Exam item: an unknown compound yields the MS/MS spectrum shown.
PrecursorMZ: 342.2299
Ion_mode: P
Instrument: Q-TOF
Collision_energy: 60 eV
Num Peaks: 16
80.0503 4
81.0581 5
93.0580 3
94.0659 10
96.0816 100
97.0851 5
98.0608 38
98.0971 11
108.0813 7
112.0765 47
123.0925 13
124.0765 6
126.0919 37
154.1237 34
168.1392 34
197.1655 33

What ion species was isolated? [M+H]+. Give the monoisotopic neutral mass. 341.2216. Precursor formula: C19H28N5O+. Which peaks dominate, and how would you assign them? 154.1237 C9H16NO+; 126.0919 C7H12NO+; 112.0765 C6H10NO+; 98.0608 C5H8NO+; 96.0816 C6H10N+. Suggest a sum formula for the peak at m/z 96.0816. C6H10N+. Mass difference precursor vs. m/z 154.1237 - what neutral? C10H12N4. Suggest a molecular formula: C19H27N5O. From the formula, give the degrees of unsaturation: 9. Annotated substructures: amide, tertiary amine, benzene ring, piperidine. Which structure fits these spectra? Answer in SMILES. CC(C)CNC(=O)C1CCN(Cc2nncn2-c2ccccc2)CC1.
